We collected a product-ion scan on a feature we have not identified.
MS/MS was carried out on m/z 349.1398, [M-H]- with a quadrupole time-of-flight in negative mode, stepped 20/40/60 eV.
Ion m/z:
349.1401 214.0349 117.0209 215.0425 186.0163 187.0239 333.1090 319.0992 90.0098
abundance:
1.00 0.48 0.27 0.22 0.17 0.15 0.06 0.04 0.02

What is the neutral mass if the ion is [M-H]-? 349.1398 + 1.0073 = 350.1471 Da.
74 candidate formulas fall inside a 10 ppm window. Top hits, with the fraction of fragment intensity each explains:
C12H23ClN6O4 +0.4 ppm, 76%
C11H23N6O5P +0.9 ppm, 78%
C16H17F3N6 +1.1 ppm, 97%
C10H19FN8O5 +2.4 ppm, 78%
Consensus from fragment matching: C16H17F3N6 (+1.1 ppm error, RDBE 10).
Sub-formulas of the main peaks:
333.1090 C15H12F3N6-, loss of CH4
214.0349 C7H3F3N5-, loss of C9H13N
187.0239 C6H2F3N4-, loss of C10H14N2
117.0209 C5HN4-, loss of C11H15F3N2
Compound: CN(C)c1cccc(CN(C)c2nc(C(F)(F)F)nc3[nH]cnc23)c1; Formula: C16H17F3N6
